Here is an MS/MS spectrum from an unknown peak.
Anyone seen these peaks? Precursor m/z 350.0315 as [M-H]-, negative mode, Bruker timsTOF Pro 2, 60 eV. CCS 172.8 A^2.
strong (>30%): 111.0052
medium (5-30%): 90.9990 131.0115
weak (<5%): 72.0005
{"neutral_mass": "351.0386", "precursor_ion": "C16H8ClF3N3O-", "fragments": "131.0115 C6H2F3-; 111.0052 C6HF2-; 90.9990 C6F-", "formula": "C16H9ClF3N3O", "rdbe": "12", "groups": "amide, benzene ring, pyrazole, aryl fluoride, aryl chloride", "smiles": "O=C(Nc1ccnn1-c1cccc(Cl)c1)c1c(F)cc(F)cc1F"}
